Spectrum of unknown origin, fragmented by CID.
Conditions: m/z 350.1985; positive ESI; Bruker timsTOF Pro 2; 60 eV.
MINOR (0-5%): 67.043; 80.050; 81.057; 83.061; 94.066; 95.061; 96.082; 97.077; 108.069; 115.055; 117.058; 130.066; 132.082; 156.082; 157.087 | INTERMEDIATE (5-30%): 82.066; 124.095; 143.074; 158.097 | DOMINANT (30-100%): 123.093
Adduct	[M+H]+
Formula	C20H23N5O
Smiles	Cc1cc(C)n(C(C)C(=O)N2CC(n3cccn3)Cc3ccccc32)n1
Name	2-(3,5-dimethyl-1H-pyrazol-1-yl)-1-[3-(1H-pyrazol-1-yl)-1,2,3,4-tetrahydroquinolin-1-yl]propan-1-one
